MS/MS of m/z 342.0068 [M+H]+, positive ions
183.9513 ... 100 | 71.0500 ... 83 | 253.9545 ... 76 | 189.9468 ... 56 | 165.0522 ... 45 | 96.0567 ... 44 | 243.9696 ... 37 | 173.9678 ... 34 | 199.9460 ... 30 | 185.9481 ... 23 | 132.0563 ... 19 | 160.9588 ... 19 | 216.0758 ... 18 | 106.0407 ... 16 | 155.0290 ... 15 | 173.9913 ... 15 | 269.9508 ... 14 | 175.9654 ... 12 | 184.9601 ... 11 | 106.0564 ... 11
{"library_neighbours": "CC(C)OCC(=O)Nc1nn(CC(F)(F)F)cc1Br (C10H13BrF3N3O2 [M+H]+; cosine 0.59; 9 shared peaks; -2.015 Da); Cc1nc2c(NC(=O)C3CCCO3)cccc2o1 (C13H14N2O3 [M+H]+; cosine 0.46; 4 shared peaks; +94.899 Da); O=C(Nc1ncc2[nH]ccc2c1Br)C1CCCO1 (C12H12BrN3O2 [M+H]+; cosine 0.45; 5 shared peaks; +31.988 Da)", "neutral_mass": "340.9987", "formula": "C10H11BrF3N3O2", "smiles": "O=C(Nc1nn(CC(F)(F)F)cc1Br)C1CCCO1", "instrument": "Bruker timsTOF Pro 2", "collision_energy": "60 eV", "ccs": "159.8"}
